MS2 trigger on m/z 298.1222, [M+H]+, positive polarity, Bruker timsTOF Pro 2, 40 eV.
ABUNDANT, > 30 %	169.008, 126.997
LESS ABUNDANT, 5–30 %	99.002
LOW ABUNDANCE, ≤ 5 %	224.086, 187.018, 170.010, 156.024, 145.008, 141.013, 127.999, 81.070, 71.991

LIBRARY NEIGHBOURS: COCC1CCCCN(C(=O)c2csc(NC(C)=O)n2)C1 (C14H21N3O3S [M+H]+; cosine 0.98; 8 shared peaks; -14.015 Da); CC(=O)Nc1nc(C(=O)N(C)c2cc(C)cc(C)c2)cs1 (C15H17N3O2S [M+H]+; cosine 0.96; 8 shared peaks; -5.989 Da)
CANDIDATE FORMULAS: C13H19N3O3S (+0.7 ppm), C21H15NO (-1.5 ppm), C8H20ClN7OS (+3.6 ppm), C9H21ClN5O2P (+9.4 ppm); 33 CHNOPSFCl formulas within 10 ppm
FORMULA: C13H19N3O3S
FRAGMENTS: 169.008 C6H5N2O2S+, 126.997 C4H3N2OS+, 99.002 C3H3N2S+
GROUPS: amide; methoxy; thiazole
SMILES: COC1CCCN(C(=O)c2csc(NC(C)=O)n2)CC1
NAME: N-[4-(4-methoxyazepane-1-carbonyl)-1,3-thiazol-2-yl]acetamide
